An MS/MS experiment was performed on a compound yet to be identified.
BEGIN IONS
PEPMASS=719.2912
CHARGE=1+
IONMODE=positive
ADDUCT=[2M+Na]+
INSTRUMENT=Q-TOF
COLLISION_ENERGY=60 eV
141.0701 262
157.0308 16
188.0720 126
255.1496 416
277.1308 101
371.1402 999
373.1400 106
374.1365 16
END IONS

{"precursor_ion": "C36H48N4NaO6S2+", "fragments": "371.1402 C18H24N2NaO3S+; 255.1496 C16H19N2O+; 188.0720 C6H15NNaO2S+; 141.0701 C11H9+", "formula": "C18H24N2O3S", "smiles": "CCS(=O)(=O)CC(C)N(C)C(=O)NCc1cccc2ccccc12", "name": "3-[1-(ethanesulfonyl)propan-2-yl]-3-methyl-1-[(naphthalen-1-yl)methyl]urea"}
